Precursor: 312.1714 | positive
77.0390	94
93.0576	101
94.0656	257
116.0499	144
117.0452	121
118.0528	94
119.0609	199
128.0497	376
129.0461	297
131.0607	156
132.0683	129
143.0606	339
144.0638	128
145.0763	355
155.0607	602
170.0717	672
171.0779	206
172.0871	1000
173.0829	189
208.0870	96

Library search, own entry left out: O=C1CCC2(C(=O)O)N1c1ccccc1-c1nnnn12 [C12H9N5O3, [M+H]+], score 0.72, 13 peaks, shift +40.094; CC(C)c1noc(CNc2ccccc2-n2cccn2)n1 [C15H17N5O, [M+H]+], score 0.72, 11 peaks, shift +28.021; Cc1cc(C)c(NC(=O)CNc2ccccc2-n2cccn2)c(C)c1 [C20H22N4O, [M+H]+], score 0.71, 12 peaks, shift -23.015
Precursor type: [M+H]+
Molecular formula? C18H21N3O2
Total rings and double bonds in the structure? 10
Structure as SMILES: CCC1CC(C(=O)Nc2ccc(-c3ncccn3)cc2)CCO1
Annotated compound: 2-ethyl-N-[4-(pyrimidin-2-yl)phenyl]oxane-4-carboxamide
Instrument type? Bruker timsTOF Pro 2
Which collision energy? 60 eV
Collision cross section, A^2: 186.3
